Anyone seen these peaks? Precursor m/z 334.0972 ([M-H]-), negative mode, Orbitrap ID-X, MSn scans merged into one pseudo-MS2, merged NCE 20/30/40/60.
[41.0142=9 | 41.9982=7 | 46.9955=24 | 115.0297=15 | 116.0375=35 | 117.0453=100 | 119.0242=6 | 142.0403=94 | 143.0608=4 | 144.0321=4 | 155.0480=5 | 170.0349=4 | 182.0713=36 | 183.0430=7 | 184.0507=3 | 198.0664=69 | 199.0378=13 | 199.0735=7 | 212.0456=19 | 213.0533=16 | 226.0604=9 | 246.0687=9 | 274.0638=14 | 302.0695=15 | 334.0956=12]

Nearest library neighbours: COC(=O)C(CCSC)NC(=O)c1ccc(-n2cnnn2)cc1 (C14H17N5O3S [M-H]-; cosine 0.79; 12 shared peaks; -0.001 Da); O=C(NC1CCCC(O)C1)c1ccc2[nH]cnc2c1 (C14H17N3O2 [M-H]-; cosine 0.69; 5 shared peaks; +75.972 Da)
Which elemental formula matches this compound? C14H17N5O3S
Product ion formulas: 302.0695 C13H12N5O2S-; 46.9955 CH3S-; 41.9982 CNO-
Predicted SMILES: C(=O)(NC(CCSC)C(=O)OC)c1cccc(-n2cnnn2)c1
